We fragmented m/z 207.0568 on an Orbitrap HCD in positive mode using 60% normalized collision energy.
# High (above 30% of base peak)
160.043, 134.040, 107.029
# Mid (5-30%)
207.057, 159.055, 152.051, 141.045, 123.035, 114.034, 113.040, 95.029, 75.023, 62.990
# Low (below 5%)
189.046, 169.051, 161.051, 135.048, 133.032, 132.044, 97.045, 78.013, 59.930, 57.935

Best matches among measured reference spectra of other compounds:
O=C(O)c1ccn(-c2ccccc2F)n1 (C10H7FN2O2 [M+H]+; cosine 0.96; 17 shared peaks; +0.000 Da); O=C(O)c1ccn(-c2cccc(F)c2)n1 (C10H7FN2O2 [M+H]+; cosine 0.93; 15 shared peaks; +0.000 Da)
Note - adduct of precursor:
[M+H]+
Candidate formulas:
C11H11O2P (-0.7 ppm), C12H11ClO (-1.5 ppm), C10H7FN2O2 (+1.8 ppm), C5H10F4N2S (-2.7 ppm), C7H8F2N2O3 (-3.8 ppm); 6 CHNOPSFCl formulas within 5 ppm
Predicted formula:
C10H7FN2O2
Major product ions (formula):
189.046 C10H6FN2O+, 161.051 C9H6FN2+, 160.043 C9H5FN2+, 159.055 C9H7N2O+, 141.045 C9H5N2+, 95.029 C6H4F+, 75.023 C6H3+
Which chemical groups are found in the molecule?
carboxylic acid, benzene ring, pyrazole, aryl fluoride
Structure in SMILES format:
O=C(O)c1ccn(-c2ccc(F)cc2)n1
Name:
1-(4-fluorophenyl)-1H-pyrazole-3-carboxylic acid
